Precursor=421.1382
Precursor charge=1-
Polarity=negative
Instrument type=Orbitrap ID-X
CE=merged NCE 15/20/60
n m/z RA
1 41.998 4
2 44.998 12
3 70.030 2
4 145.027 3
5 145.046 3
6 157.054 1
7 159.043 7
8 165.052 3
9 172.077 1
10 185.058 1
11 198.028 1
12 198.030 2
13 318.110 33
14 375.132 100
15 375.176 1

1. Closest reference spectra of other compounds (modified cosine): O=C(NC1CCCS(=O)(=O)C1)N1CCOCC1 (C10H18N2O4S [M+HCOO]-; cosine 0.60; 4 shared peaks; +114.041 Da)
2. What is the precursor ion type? [M+HCOO]-
3. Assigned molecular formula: C20H19F3N2O2
4. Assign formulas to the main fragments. 375.132 C20H18F3N2O2-, 159.043 C8H6F3-, 41.998 CNO-
5. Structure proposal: CNC(=O)C(NC(=O)C1CC1c1ccc(C(F)(F)F)cc1)c1ccccc1
